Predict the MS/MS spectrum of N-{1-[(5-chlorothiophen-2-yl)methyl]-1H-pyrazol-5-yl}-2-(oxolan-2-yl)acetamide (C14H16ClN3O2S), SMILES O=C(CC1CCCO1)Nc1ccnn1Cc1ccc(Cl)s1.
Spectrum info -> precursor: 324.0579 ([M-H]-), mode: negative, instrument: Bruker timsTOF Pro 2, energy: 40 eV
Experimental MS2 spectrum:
LARGE (above 30% of base peak) at m/z 192.078 [C9H10N3O2-],176.030 [C8H6N3S-],169.036.
MEDIUM (5-30%) at m/z 194.093 [C9H12N3O2-],176.077,169.031,108.019 [C4H2N3O-],82.040 [C3H4N3-].
Ion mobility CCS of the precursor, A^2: 192.6
